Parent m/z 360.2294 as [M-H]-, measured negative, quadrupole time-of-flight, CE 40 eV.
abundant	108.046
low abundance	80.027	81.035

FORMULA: C20H31N3O3
PRECURSOR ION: C20H30N3O3-
SMILES: Cn1c(C(=O)NCC2(N3CCOC(C)(C)C3)CCCCC2)cccc1=O
